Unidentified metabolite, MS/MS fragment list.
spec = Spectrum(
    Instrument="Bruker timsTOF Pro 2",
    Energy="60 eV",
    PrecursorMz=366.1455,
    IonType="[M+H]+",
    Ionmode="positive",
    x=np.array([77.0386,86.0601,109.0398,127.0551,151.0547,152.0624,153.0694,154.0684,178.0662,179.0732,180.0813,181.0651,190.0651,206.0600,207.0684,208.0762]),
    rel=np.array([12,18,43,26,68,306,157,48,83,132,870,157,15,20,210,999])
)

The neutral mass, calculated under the [M+H]+ assumption, is 366.1455 - 1.0073 = 365.1382 Da.
Formula: C20H19N3O4, +1.8 ppm, RDBE 13 (one of 88 candidates at 10 ppm).
Fragment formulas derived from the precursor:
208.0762 C14H10NO+, loss of C6H10N2O3
207.0684 C14H9NO+, loss of C6H11N2O3
180.0813 C13H10N+, loss of C7H10N2O4
179.0732 C13H9N+, loss of C7H11N2O4
178.0662 C13H8N+, loss of C7H12N2O4
The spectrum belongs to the C20H19N3O4 compound O=C(CN1CCOCC1=O)NC(c1cccnc1)c1cc2ccccc2o1.
